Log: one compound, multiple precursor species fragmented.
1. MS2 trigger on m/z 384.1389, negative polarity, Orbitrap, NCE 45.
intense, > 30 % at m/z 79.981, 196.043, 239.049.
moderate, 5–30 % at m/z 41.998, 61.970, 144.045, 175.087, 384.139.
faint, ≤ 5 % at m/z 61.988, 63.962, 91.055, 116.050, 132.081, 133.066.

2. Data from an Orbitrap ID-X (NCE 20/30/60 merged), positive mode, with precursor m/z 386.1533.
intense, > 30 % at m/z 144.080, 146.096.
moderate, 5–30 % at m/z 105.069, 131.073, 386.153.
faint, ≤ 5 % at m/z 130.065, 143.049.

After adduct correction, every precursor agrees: 385.1462 from 384.1389 as [M-H]-; 385.1460 from 386.1533 as [M+H]+.
Q: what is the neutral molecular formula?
C20H23N3O3S
Give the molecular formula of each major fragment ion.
from the [M-H]- precursor, 239.049 C10H11N2O3S-, 196.043 C9H10NO2S-, 175.087 C10H11N2O-, 79.981 H2NO2S-, 41.998 CNO-
Best-matching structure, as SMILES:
CN1Cc2ccccc2C(NC(=O)c2cc3c(c(S(N)(=O)=O)c2)CCC3)C1
